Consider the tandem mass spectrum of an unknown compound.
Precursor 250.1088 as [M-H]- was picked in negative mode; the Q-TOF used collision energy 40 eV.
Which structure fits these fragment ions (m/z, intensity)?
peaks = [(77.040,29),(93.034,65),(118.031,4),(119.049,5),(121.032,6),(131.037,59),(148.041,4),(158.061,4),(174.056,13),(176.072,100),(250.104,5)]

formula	C13H17NO4
name	2-[(2-methoxyphenyl)formamido]-3-methylbutanoic acid
smiles	C(=O)(O)C(NC(=O)c1ccccc1OC)C(C)C
